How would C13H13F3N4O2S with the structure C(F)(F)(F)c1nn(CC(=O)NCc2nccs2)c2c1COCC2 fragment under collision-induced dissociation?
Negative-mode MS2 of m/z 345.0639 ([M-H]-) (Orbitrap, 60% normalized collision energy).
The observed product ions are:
68.9953 426 CF3-
83.9909 383 C3H2NS-
135.0360 190
155.0421 429 C7H5F2N2-
161.0327 999 C6H4F3N2-
173.0327 191 C7H4F3N2-
175.0483 186 C7H6F3N2-
191.0433 190 C7H6F3N2O-
